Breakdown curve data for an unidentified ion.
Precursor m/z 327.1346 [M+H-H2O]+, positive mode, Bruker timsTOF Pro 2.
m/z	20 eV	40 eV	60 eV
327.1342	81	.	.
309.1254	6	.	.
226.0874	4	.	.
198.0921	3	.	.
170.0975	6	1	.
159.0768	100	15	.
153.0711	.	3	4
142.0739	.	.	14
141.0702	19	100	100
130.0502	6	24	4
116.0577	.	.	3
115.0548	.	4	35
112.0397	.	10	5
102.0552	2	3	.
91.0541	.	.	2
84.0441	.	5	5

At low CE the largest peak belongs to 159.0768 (C6H11N2O3+); by high CE, 141.0702 (C11H9+) is largest.
{"fragments": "159.0768 C6H11N2O3+; 141.0702 C11H9+; 130.0502 C5H8NO3+", "formula": "C18H20N2O5", "smiles": "OC(C)(CNC(=O)CNC(=O)Cc1cccc2ccccc12)C(=O)O"}
